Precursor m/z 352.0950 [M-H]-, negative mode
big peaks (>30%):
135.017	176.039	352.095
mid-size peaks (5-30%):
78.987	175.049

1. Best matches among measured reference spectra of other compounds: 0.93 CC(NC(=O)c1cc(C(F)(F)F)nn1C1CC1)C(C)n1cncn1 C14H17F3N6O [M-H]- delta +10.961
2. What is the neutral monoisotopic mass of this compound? 353.1021
3. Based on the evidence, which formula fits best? C13H18F3N3O3S
4. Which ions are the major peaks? 176.039 C6H10NO3S-; 175.049 C7H6F3N2-; 135.017 C4H2F3N2-; 78.987 CH3O2S-
5. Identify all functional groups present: amide, sulfone, pyrazole, trifluoromethyl
6. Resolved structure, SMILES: CC(CCS(C)(=O)=O)NC(=O)c1cc(C(F)(F)F)nn1C1CC1
7. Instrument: Bruker timsTOF Pro 2
8. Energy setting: 20 eV
9. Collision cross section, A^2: 178.2
